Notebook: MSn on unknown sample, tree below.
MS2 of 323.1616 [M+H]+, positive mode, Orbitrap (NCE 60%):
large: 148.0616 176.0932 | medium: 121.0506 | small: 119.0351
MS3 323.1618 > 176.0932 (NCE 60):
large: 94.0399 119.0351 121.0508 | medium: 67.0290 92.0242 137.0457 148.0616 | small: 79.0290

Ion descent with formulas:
C17H19N6O+ -(C9H9NO)-> C8H10N5+
1. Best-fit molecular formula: C17H18N6O
2. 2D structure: CCn1cnc2c(NCC(=O)N3CCc4ccccc43)ncnc21
